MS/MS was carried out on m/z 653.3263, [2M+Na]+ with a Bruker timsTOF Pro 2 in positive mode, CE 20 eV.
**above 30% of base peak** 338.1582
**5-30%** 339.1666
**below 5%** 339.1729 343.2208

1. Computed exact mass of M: 315.1695
2. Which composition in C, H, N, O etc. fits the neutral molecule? C16H21N5O2
